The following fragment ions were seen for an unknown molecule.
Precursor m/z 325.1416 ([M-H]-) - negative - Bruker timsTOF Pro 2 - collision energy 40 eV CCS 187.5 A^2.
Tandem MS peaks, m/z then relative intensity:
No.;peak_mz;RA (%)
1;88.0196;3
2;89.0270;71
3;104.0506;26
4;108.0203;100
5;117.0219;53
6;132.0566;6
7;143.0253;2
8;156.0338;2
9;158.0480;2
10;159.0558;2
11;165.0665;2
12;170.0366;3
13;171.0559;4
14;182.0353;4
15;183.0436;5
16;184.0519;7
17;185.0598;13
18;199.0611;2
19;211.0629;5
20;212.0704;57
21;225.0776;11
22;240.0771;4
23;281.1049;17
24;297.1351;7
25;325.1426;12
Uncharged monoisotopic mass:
326.1491
What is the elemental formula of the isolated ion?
C16H17N6O2-
Propose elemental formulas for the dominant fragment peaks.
132.0566 C7H6N3-, 108.0203 C4H2N3O-, 104.0506 C7H6N-, 89.0270 C6H3N-
Determine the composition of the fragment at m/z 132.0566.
C7H6N3-
Name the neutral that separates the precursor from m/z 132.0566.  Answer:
C9H11N3O2
Suggest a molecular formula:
C16H18N6O2
Unsaturation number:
11
Functional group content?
amide, benzene ring, pyrazole
2D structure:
c12cc(C(=O)Nc3cnn(CC4CCCO4)c3)ccc1n(C)nn2
